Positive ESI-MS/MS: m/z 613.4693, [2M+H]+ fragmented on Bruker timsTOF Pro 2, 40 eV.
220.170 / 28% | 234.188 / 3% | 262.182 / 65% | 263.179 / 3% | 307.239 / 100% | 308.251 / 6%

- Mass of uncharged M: 306.2307
- Based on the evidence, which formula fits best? C18H30N2O2
- Write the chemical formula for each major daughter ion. 307.239 C18H31N2O2+; 262.182 C16H24NO2+; 220.170 C14H22NO+
- Name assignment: N-ethyl-2-{3-[(ethylcarbamoyl)methyl]adamantan-1-yl}acetamide
- Elucidated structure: CCNC(=O)CC12CC3CC(C1)CC(CC(=O)NCC)(C3)C2
